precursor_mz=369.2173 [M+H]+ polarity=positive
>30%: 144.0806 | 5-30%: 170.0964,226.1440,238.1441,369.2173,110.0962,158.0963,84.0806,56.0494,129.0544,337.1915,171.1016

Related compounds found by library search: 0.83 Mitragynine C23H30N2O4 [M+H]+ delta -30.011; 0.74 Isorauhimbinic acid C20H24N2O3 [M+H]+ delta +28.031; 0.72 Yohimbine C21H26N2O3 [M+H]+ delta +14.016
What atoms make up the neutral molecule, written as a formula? C22H28N2O3
Label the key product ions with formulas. 238.1441 C13H20NO3+; 226.1440 C12H20NO3+; 170.0964 C12H12N+; 144.0806 C10H10N+; 110.0962 C7H12N+
Are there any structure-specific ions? 84.0806 = tetrahydropyridinium (piperidine type)
Compound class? Alkaloids and derivatives > Corynanthean-type alkaloids
npclassifier: Alkaloids / Tryptophan alkaloids
Annotated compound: Hirsutine
Proposed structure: CCC1CN2CCc3c([nH]c4ccccc34)C2CC1C(=COC)C(=O)OC
Anyone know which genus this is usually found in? Uncaria
Instrument: Orbitrap ID-X
Energy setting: NCE 45
